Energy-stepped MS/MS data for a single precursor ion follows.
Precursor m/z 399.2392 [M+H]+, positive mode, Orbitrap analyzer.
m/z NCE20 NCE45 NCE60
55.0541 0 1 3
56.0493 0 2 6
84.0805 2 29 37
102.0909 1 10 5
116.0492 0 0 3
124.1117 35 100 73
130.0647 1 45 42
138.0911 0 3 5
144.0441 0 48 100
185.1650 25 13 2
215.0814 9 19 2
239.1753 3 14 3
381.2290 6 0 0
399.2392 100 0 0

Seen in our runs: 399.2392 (C22H31N4O3+) tops the low-energy scan, 144.0441 (C9H6NO+) tops the high-energy scan.
{"formula": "C22H30N4O3", "smiles": "CC1(O)CCN(C2CCN(C(=O)CCNC(=O)c3cc4ccccc4[nH]3)CC2)C1"}
